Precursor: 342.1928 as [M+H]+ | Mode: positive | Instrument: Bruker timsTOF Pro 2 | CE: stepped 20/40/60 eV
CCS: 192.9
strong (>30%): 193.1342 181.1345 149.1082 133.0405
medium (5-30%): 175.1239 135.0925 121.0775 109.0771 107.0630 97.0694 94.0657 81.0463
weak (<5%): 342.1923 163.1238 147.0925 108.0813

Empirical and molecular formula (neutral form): C18H23N5O2
Which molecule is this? 5-cyano-N-{[(2R,3S)-2-(1-ethyl-1H-pyrazol-4-yl)oxan-3-yl]methyl}-2-methyl-1H-pyrrole-3-carboxamide
Output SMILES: CCn1cc(C2OCCCC2CNC(=O)c2cc(C#N)[nH]c2C)cn1
